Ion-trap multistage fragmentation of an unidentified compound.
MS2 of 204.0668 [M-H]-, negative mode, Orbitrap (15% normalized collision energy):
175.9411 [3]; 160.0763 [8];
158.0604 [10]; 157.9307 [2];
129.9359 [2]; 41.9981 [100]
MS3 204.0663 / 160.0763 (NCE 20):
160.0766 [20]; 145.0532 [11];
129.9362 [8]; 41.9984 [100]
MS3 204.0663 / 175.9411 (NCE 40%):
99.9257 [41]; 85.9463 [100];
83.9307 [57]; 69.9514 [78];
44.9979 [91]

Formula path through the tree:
C11H10NO3-, minus CO2 gives C10H10NO-
FORMULA: C11H11NO3
SMILES: O=C1CC(C(=O)O)(c2ccccc2)CN1
NAME: 5-oxo-3-phenylpyrrolidine-3-carboxylic acid
